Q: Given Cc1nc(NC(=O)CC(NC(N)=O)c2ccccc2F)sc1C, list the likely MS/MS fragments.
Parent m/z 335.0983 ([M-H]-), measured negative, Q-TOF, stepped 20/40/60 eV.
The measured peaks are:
112.0105 3 C4H4N2S-
126.0247 6 C5H6N2S-
127.0335 26 C5H7N2S-
143.0612 7 C9H7N2-
144.0459 4 C9H6NO-
144.0568 9
151.0331 5 C7H7N2S-
207.0577 3 C10H8FN2O2-
227.0648 5 C13H11N2S-
229.0799 27 C13H13N2S-
255.0604 12
272.0850 5
275.0664 15 C14H12FN2OS-
292.0929 100 C14H15FN3OS-
294.0891 3
318.0730 3 C15H13FN3O2S-
CCS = 179.9
